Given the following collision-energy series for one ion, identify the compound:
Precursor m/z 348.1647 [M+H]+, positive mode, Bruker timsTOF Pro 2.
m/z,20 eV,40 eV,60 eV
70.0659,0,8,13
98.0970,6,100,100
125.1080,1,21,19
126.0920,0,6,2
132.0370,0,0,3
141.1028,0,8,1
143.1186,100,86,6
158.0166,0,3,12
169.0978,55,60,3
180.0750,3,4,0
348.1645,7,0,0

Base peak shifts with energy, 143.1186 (C7H15N2O+) first, then 98.0970 (C6H12N+) at the top of the ramp.
Determine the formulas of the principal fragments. 169.0978 C8H13N2O2+, 158.0166 C5H2F2N3O+, 143.1186 C7H15N2O+, 125.1080 C7H13N2+, 98.0970 C6H12N+, 70.0659 C4H8N+. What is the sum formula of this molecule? C14H20F3N5O2. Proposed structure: CCN1CCCC(NC(=O)Nc2cnn(CC)c2C(F)(F)F)C1=O. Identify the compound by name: 1-(1-ethyl-2-oxopiperidin-3-yl)-3-[1-ethyl-5-(trifluoromethyl)-1H-pyrazol-4-yl]urea.
